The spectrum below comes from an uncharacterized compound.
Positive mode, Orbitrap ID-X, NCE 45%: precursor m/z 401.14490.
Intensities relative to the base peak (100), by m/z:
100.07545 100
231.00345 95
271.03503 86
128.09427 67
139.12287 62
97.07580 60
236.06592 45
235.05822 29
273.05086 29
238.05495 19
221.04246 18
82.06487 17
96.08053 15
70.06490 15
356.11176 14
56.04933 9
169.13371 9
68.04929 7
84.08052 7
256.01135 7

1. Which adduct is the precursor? [M+H]+
2. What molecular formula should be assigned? C22H25ClN2OS
3. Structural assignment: OCCN1CCN(CCC=C2c3ccccc3Sc3ccc(Cl)cc32)CC1
4. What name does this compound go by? Zuclopenthixol
